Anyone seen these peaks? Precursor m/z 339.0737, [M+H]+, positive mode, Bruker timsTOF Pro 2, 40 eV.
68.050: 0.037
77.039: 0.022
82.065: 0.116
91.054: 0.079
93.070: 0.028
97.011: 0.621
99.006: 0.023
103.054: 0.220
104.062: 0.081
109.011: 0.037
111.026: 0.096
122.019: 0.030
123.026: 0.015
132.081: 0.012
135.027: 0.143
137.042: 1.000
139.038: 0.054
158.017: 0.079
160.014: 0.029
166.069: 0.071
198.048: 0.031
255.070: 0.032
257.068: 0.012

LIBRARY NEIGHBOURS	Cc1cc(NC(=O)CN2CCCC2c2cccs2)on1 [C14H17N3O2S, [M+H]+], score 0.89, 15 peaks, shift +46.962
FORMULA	C16H16ClFN2OS
SMILES	O=C(CN1CCCC1c1cccs1)Nc1ccc(F)cc1Cl
